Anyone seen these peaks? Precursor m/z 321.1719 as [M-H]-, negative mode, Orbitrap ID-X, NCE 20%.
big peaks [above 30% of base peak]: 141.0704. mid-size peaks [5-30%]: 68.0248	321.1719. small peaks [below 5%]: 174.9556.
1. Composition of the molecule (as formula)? C19H22N4O
2. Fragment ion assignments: 141.0704 C11H9-; 68.0248 C2H2N3-
3. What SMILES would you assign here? CC(C)C(Cn1ccnn1)NC(=O)Cc1cccc2ccccc12
